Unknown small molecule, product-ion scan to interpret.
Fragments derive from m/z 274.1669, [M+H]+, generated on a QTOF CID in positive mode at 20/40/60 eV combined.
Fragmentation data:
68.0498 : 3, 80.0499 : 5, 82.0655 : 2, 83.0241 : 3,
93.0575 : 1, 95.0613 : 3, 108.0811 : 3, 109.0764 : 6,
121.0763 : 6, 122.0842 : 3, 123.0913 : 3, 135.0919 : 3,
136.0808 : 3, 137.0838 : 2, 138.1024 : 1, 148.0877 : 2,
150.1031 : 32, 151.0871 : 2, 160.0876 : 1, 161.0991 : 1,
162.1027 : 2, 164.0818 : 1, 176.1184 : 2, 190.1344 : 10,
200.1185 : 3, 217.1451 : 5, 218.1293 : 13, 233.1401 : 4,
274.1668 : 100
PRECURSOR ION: C14H20N5O+
FORMULA: C14H19N5O
GROUPS: aniline nitrogen, pyrrolidine, pyrimidine
SMILES: Cc1noc(C2CCN(c3nc(C)nc(C)c3C)C2)n1
